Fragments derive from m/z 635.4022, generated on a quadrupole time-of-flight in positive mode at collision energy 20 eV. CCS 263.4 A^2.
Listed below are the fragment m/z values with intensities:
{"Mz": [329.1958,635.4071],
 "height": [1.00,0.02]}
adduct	[2M+Na]+
formula	C16H26N4O2
